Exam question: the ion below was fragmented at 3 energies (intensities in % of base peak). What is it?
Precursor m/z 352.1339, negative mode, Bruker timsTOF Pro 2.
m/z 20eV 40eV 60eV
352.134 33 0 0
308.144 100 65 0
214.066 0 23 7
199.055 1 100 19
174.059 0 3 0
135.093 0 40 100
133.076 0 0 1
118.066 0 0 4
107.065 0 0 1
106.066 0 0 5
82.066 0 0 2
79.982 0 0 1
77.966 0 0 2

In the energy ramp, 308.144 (C15H22N3O2S-) starts as the base peak and 135.093 (C8H11N2-) ends as it.
{"adduct": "[M-H]-", "fragments": "308.144 C15H22N3O2S-; 199.055 C8H11N2O2S-; 135.093 C8H11N2-", "formula": "C16H23N3O4S", "smiles": "Cn1nc2c(c1S(=O)(=O)N1CC(C(=O)O)C(C3CC3)C1)CCCC2"}
